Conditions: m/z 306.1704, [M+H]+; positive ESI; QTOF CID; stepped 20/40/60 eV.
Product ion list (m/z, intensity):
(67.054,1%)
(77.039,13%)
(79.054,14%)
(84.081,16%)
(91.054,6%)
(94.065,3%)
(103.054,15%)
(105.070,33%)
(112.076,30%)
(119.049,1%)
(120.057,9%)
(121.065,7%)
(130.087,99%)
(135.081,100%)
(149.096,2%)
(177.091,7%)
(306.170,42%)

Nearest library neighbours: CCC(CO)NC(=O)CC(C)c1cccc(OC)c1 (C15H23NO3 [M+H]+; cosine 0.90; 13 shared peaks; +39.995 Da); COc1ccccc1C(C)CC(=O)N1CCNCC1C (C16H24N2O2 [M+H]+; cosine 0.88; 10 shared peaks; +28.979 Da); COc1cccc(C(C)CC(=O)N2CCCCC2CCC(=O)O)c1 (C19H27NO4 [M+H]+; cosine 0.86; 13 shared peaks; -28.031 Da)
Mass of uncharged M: 305.1627
Formula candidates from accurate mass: C17H23NO4 (+1.4 ppm), C15H28FNS2 (-5.2 ppm), C14H27NO4S (-9.7 ppm); 18 CHNOPSFCl formulas within 10 ppm
So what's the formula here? C17H23NO4
Notable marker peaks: 91.054 = benzyl/tropylium, 84.081 = tetrahydropyridinium (piperidine type), 77.039 = phenyl
Hydrogen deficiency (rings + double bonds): 7
2D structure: COc1cccc(C(C)CC(=O)N2CCC(C(=O)O)CC2)c1
